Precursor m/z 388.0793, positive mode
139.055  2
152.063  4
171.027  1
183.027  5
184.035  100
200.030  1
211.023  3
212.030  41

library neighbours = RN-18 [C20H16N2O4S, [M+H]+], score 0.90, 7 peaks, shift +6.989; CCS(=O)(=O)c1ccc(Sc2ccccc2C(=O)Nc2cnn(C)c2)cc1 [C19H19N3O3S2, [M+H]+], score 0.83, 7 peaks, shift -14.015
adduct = [M+H]+
formula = C18H17N3O3S2
smiles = N(C(=O)c1ccccc1Sc1ccc(S(C)(=O)=O)cc1)c1cnn(C)c1
instrument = Bruker timsTOF Pro 2
collision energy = 60 eV
ccs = 177.3
